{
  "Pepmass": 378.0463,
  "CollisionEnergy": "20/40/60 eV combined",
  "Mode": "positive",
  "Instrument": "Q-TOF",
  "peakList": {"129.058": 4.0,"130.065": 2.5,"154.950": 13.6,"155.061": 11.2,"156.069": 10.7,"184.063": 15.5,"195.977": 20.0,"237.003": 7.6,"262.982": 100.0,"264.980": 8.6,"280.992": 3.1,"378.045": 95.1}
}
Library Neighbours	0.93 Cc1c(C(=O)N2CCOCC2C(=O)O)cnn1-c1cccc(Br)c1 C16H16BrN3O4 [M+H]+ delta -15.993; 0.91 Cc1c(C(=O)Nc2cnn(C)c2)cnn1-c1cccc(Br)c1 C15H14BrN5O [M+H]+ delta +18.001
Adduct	[M+H]+
Formula	C16H16BrN3O3
Fragments	262.982 C11H8BrN2O+; 184.063 C11H8N2O+; 154.950 C6H4Br+
Smiles	c1cc(Br)cc(-n2ncc(C(=O)N(CC(=O)O)C3CC3)c2C)c1
Name	2-{1-[1-(3-bromophenyl)-5-methyl-1H-pyrazol-4-yl]-N-cyclopropylformamido}acetic acid
